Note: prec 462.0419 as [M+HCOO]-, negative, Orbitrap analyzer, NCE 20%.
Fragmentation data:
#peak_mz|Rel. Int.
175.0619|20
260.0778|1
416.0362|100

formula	C17H16BrN5O3
neutral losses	CH2O2 (formic acid from the adduct) to 416.0362
rdbe	12
smiles	Cc1c(C(=O)NCC(O)c2cccc(Br)c2)cnn1-c1ccc(=O)[nH]n1
